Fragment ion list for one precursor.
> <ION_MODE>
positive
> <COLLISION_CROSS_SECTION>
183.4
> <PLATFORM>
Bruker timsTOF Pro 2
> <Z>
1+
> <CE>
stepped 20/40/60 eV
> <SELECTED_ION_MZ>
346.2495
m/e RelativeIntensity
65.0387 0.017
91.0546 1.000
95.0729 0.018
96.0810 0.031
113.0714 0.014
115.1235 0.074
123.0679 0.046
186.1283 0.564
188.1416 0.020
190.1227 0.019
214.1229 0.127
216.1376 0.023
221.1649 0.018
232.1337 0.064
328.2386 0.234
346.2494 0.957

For [M+H]+ the neutral molecule weighs 346.2495 - 1.0073 = 345.2422.
10 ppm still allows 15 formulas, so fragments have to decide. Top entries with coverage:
C20H31N3O2 +1.7 ppm, 98%
C13H28FN9O +6.2 ppm, 60%
C16H27N9 +9.5 ppm, 76%
C25H31N -9.9 ppm, 72%
Fragment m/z 328.2386 (C20H30N3O+) is derivable from C20H31N3O2 only; C16H27N9 lacks the atoms for it.
Assigned: C20H31N3O2; ppm error +1.7; rings + double bonds 7.
My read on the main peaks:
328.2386 C20H30N3O+, loss of water (H2O)
232.1337 C14H18NO2+, loss of C6H14N2
214.1229 C14H16NO+, loss of C6H16N2O
186.1283 C13H16N+, loss of C7H16N2O2
123.0679 C7H9NO+, loss of C13H23N2O
115.1235 C6H15N2+, loss of C14H17NO2
91.0546 C7H7+, loss of C13H25N3O2; benzyl/tropylium
The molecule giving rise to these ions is CN1CCCN(C(=O)CC2(O)CCCN(Cc3ccccc3)C2)CC1 (C20H31N3O2).
